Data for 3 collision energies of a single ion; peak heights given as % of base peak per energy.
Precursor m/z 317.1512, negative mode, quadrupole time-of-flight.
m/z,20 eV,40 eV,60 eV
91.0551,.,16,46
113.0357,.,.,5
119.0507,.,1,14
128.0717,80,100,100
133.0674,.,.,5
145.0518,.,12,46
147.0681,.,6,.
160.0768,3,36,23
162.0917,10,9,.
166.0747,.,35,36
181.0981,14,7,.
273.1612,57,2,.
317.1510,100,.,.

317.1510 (C17H21N2O4-) is most intense at low collision energy but is overtaken by 128.0717 (C6H10NO2-) at high collision energy.
Question: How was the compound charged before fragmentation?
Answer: [M-H]-
Question: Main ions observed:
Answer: 273.1612 C16H21N2O2-, 181.0981 C9H13N2O2-, 166.0747 C8H10N2O2-, 160.0768 C10H10NO-, 128.0717 C6H10NO2-, 119.0507 C8H7O-, 91.0551 C7H7-
Question: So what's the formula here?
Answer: C17H22N2O4
Question: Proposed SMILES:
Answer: Cc1ccc(C(=O)N(C)CC(=O)N2CCCC(C(=O)O)C2)cc1
Question: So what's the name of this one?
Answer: 1-{2-[N-methyl-1-(4-methylphenyl)formamido]acetyl}piperidine-3-carboxylic acid
